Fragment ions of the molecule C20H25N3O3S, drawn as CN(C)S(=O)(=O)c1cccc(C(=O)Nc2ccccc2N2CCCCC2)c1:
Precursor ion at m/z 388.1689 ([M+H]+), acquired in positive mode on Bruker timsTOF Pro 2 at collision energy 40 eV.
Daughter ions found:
tall [>30%]: m/z 168.9958 212.0382
medium [5-30%]: m/z 105.0338 171.0925 172.0998 173.1075 175.1235 388.1696
Ion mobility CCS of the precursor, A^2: 197.1
